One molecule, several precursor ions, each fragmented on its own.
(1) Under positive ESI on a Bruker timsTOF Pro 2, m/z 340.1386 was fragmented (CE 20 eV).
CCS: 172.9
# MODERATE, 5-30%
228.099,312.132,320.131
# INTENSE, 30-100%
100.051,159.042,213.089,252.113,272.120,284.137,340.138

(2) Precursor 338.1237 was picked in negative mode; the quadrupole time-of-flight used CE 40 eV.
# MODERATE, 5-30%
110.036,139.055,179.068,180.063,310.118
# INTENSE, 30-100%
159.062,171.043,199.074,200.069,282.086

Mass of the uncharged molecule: 339.1313 from 340.1386 as [M+H]+; 339.1310 from 338.1237 as [M-H]-.
{"formula": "C15H16F3N5O", "fragments": "from the [M-H]- precursor, 200.069 C10H9F3N-; 199.074 C11H10F3-; 180.063 C10H8F2N-; 179.068 C11H9F2-; 171.043 C9H6F3-", "smiles": "O=C(Cn1cnnn1)NCC1(c2cccc(C(F)(F)F)c2)CCC1", "name": "2-(1H-1,2,3,4-tetrazol-1-yl)-N-({1-[3-(trifluoromethyl)phenyl]cyclobutyl}methyl)acetamide"}
